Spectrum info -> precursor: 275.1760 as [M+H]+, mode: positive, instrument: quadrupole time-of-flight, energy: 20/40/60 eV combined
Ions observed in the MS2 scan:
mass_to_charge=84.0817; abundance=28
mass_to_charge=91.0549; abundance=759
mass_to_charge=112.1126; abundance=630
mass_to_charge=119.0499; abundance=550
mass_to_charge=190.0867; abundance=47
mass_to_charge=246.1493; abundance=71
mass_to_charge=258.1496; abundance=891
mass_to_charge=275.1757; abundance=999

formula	C16H22N2O2
groups	amide; primary amine; benzene ring; piperidine
smiles	CC(N)C1CCCN(C(=O)C2COc3ccccc32)C1
name	1-[1-(2,3-dihydro-1-benzofuran-3-carbonyl)piperidin-3-yl]ethan-1-amine
